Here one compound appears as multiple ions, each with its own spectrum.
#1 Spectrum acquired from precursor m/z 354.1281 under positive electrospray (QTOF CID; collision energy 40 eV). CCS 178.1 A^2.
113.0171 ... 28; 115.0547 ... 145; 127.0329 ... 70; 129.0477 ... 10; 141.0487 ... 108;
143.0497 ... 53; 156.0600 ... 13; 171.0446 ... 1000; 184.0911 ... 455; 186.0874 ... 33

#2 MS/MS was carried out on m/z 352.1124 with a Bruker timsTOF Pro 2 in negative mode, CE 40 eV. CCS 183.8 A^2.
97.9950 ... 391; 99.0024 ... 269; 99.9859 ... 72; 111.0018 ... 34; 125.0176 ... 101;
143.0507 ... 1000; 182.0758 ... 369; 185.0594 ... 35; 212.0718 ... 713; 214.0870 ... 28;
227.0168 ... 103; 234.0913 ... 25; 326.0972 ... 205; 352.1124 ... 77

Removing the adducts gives 353.1208 from 354.1281 as [M+H]+; 353.1197 from 352.1124 as [M-H]-.
Question: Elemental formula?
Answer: C19H19N3O2S
Question: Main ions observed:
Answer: from the [M+H]+ precursor, 184.0911 C8H14N3S+, 171.0446 C11H7O2+, 141.0487 C6H9N2S+, 127.0329 C5H7N2S+, 115.0547 C9H7+
Question: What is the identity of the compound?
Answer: 3-[4-(1,3-thiazol-2-yl)-1,4-diazepane-1-carbonyl]naphthalen-2-ol
Question: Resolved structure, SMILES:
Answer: O=C(c1cc2ccccc2cc1O)N1CCCN(c2nccs2)CC1
